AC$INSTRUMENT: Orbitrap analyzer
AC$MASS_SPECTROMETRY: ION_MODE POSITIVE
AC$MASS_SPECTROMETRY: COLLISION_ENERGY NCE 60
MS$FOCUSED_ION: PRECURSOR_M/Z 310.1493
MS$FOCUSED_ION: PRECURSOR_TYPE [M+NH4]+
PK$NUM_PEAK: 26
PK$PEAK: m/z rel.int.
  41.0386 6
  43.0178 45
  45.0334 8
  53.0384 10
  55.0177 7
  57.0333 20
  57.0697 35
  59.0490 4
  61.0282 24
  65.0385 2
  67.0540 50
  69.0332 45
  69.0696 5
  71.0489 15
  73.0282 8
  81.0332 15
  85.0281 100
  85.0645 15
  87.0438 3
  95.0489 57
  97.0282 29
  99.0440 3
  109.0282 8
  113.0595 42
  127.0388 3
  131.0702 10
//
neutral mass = 292.1158
formula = C12H20O8
class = Fatty acyl glycosides
smiles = CC1(C)COC(=O)C1OC1OC(CO)C(O)C(O)C1O
name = Pantoyl lactone glucoside
